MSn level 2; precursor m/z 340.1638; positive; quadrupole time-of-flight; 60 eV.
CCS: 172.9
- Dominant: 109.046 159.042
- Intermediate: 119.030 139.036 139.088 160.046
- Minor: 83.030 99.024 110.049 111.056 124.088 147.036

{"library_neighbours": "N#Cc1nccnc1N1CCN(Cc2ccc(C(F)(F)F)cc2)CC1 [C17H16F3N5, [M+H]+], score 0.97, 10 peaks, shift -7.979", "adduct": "[M+H]+", "formula": "C17H20F3N3O", "fragments": "159.042 C8H6F3+; 139.088 C7H11N2O+", "smiles": "c1(C(F)(F)F)ccccc1CN1CCCC(c2nnc(C)o2)C1C"}
